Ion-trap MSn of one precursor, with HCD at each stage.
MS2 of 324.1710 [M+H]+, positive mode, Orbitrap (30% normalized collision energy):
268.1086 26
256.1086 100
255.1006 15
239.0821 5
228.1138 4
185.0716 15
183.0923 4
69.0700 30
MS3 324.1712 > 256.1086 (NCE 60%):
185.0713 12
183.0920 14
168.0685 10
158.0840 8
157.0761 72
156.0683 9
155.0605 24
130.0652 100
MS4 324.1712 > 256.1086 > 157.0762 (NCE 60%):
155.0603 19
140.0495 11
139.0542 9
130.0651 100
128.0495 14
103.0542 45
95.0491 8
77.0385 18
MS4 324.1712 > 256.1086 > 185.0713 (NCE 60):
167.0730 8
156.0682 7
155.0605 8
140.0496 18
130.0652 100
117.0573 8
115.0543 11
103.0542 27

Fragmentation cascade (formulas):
C19H22N3O2+ -(C5H8)-> C14H14N3O2+ -(C4H5NO2)-> C10H9N2+
C19H22N3O2+ -(C5H8)-> C14H14N3O2+ -(C3H5NO)-> C11H9N2O+
Q: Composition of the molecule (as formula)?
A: C19H21N3O2
Q: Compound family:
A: Amino acids, peptides, and analogues
Q: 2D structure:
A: C=CC(C)(C)c1[nH]c2ccccc2c1C=C1NC(=O)C(C)NC1=O
Q: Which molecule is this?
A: neoechinulin A
